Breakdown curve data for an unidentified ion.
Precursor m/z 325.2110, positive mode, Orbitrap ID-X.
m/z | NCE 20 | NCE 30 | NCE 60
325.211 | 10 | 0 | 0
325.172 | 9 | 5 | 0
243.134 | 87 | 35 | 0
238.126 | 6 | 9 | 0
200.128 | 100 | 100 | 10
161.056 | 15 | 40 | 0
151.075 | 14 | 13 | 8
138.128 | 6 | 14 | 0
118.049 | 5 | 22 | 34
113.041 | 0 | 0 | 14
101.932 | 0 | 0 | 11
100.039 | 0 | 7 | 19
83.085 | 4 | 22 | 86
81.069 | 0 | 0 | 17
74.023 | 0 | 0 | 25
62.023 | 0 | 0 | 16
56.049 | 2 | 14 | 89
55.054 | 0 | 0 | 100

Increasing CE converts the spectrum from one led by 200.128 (C10H18NO3+) to one led by 55.054 (C4H7+).
Q: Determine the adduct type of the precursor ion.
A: [M+H]+
Q: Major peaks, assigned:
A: 243.134 C11H19N2O4+, 200.128 C10H18NO3+, 161.056 C5H9N2O4+, 151.075 C9H11O2+, 138.128 C9H16N+, 118.049 C4H8NO3+, 100.039 C4H6NO2+, 83.085 C6H11+
Q: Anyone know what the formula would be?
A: C17H28N2O4
Q: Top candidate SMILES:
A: O=C(NC1CCCCC1)OCC1CN(C2CCCCC2)C(=O)O1
